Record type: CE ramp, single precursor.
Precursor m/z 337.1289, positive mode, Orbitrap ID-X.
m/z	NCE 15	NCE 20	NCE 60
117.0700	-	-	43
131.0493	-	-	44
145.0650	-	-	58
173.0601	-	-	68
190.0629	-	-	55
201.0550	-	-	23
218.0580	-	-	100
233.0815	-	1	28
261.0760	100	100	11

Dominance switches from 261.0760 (C14H13O5+) to 218.0580 (C12H10O4+) across the collision energy range.
- What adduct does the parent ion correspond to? [M+H]+
- Composition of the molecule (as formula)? C17H20O7
- Connectivity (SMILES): COCCOCCc1c(C)c2cc(OC)c(O)c(C=O)c2oc1=O
